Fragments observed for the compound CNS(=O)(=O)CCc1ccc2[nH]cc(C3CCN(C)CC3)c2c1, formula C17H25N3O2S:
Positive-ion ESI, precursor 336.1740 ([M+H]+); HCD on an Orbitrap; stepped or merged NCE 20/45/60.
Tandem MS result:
- s over 30%: 70.0650 [C4H8N+], 98.0964 [C6H12N+], 336.1740 [C17H26N3O2S+]
- m 5 to 30%: 44.0494 [C2H6N+], 55.0541 [C4H7+], 96.0807 [C6H10N+]
- w up to 5%: 42.0338 [C2H4N+], 210.1285 [C15H16N+], 241.1707 [C16H21N2+]
